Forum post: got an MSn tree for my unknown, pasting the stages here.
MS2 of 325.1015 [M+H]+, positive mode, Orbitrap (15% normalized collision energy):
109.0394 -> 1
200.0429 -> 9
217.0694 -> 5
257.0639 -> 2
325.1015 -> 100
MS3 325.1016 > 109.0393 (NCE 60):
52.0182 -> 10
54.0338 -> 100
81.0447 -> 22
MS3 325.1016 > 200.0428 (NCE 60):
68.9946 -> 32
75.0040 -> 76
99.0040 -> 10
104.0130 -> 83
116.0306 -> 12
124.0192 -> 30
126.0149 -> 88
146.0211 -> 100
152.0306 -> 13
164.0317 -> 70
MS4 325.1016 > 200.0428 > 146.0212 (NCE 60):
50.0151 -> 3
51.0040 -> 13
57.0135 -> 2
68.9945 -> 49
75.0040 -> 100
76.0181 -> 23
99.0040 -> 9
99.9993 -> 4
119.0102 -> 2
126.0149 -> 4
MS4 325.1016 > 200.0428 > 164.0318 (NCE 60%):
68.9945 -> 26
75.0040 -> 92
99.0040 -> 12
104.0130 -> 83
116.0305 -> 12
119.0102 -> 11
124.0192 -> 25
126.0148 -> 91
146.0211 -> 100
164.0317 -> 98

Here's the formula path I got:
C13H12F3N6O+ -(C8H7F3N4)-> C5H5N2O+
C13H12F3N6O+ -(C5H7N3O)-> C8H5F3N3+ -(C2H2N2)-> C6H3F3N+
- Provide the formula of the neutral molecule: C13H11F3N6O
- Structure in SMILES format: O=C(Cn1ccnc1)NCc1nnc2cc(C(F)(F)F)ccn12
